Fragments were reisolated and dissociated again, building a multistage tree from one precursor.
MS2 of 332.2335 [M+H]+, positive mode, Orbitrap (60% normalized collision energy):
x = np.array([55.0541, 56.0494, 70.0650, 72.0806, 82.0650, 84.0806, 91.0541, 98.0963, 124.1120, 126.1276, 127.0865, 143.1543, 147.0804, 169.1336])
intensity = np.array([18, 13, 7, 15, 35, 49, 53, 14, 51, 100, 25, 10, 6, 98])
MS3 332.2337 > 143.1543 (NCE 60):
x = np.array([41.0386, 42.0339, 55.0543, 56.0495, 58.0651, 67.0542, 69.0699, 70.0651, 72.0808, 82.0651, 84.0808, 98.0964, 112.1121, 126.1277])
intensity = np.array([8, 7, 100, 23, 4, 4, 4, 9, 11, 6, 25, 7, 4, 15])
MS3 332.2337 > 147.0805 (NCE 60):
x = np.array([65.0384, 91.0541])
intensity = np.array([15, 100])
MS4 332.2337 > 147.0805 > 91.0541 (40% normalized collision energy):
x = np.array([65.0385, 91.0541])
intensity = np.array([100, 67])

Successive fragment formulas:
C19H30N3O2+ -(C11H11NO2)-> C8H19N2+
C19H30N3O2+ -(C9H19N3O)-> C10H11O+ -(C3H4O)-> C7H7+
1. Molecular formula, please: C19H29N3O2
2. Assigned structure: CCCN1CCC(CNC(=O)NC(C)C2COc3ccccc32)C1
